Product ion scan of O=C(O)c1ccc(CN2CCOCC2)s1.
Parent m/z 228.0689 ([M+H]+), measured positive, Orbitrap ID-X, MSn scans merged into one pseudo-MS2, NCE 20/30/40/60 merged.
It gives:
above 30% of base peak | 113.0054 [C5H5OS+], 141.0003 [C6H5O2S+]
5-30% | 44.9793, 53.0385 [C4H5+], 68.9792, 85.0105 [C4H5S+], 97.0106 [C5H5S+], 228.0689 [C10H14NO3S+]
